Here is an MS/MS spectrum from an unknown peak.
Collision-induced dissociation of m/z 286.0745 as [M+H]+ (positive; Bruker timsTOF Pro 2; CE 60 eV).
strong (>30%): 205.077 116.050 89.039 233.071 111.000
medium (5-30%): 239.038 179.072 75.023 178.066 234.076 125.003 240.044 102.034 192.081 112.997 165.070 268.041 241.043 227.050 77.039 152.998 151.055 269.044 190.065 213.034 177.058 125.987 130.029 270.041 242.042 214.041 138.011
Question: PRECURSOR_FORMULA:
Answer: C15H13ClN3O+
Question: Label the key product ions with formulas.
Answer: 205.077 C14H9N2+; 116.050 C8H6N+; 89.039 C7H5+
Question: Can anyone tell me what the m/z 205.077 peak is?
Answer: C14H9N2+
Question: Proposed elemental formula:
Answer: C15H12ClN3O
Question: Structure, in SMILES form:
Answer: N#Cc1ccccc1CNc1ccc(Cl)cc1C(N)=O
